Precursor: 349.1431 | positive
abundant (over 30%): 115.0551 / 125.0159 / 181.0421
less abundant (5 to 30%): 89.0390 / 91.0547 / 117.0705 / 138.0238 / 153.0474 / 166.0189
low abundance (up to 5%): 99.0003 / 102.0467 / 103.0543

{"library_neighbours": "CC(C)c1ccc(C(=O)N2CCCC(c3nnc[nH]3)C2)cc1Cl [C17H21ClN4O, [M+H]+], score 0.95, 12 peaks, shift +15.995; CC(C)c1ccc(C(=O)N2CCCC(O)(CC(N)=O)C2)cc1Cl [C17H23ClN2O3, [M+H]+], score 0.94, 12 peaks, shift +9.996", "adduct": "[M+H]+", "candidate_formulas": "C17H21ClN4O2 (+1.5 ppm), C12H26F2N2O3S2 (+1.5 ppm), C23H16N4 (-4.8 ppm), C9H26Cl2N8S (-5.7 ppm); 82 CHNOPSFCl formulas within 10 ppm", "formula": "C17H21ClN4O2", "precursor_ion": "C17H22ClN4O2+", "fragments": "181.0421 C10H10ClO+; 125.0159 C7H6Cl+; 115.0551 C9H7+", "smiles": "COC1CC(c2ncn[nH]2)N(C(=O)c2ccc(C(C)C)c(Cl)c2)C1", "instrument": "Bruker timsTOF Pro 2", "collision_energy": "60 eV", "ccs": "185.1"}
